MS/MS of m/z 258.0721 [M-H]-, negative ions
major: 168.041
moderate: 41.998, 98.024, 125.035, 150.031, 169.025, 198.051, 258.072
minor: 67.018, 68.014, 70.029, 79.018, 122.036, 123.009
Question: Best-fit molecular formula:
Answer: C9H13N3O6
Question: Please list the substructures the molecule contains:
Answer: amide, alcohol, pyrazole
Question: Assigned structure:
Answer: NC(=O)c1n[nH]c(C2OC(CO)C(O)C2O)c1O
Question: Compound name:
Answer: Pyrazofurin
Question: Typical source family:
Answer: Streptomycetaceae
Question: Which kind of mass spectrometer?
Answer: Orbitrap ID-X
Question: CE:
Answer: stepped or merged NCE 20/30/60
